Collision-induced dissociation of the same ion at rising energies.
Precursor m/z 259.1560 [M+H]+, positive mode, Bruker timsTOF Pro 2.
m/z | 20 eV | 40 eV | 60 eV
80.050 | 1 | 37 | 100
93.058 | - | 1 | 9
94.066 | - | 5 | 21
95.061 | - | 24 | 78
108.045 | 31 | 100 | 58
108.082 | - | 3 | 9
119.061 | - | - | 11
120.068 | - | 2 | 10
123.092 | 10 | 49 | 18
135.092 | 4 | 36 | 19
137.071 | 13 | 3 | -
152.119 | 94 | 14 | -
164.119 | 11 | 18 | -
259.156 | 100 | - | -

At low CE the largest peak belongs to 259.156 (C14H19N4O+); by high CE, 80.050 (C5H6N+) is largest.
fragments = 164.119 C9H14N3+; 152.119 C8H14N3+; 137.071 C7H9N2O+; 135.092 C8H11N2+; 123.092 C7H11N2+; 119.061 C7H7N2+; 108.045 C6H6NO+; 95.061 C5H7N2+
formula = C14H18N4O
smiles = Cn1cc(C2CCN(Cc3ncccc3O)C2)cn1
